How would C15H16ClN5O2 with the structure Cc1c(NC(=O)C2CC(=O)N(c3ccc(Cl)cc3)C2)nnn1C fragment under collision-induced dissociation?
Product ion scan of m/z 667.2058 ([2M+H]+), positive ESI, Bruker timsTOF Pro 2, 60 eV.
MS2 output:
major (> 30 %):
195.0881
moderate (5–30 %):
125.0714; 140.0258; 167.0811; 167.0935; 194.0360
minor (≤ 5 %):
113.0727; 113.0833; 114.0745; 126.0542; 207.0882
CCS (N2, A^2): 235.3
